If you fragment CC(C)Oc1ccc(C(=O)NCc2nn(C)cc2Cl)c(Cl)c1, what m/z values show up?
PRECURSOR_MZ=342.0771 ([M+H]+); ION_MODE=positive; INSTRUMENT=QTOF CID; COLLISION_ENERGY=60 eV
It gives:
strong (>30%): 99.0000 [C5H4Cl+] 126.9949 [C6H4ClO+] 154.9897 [C7H4ClO2+]
medium (5-30%): 72.9845
weak (<5%): 129.0218 [C5H6ClN2+]
